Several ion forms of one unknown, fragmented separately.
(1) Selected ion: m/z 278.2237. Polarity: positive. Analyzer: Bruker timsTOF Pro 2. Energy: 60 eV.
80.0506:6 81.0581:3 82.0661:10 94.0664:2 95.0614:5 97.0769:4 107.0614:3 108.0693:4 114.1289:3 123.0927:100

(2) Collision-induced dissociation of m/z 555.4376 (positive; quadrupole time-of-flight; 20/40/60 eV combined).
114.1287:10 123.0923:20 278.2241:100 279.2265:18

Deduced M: 277.2164 from 278.2237 as [M+H]+, 277.2152 from 555.4376 as [2M+H]+.
FORMULA	C16H27N3O
FRAGMENTS	from the [M+H]+ precursor, 123.0927 C7H11N2+; 97.0769 C5H9N2+; 95.0614 C5H7N2+; 82.0661 C5H8N+; 80.0506 C5H6N+
SMILES	CCC1CCCN(C(=O)CC(C)c2c(C)n[nH]c2C)C1
NAME	3-(3,5-dimethyl-1H-pyrazol-4-yl)-1-(3-ethylpiperidin-1-yl)butan-1-one
